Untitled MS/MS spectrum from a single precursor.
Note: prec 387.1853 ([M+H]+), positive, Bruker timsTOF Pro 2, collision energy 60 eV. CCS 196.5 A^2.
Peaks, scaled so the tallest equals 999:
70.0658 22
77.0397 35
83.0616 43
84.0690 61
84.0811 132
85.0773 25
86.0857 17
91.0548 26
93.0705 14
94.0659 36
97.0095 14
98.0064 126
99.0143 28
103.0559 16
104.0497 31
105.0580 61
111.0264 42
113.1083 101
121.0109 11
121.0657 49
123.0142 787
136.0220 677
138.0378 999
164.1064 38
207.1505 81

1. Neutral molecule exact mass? 386.1776
2. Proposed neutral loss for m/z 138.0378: C13H19N3O2
3. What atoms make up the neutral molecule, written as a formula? C20H26N4O2S
4. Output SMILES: O=C(NC(c1nccs1)C1CC1)N1CCN(CCOc2ccccc2)CC1
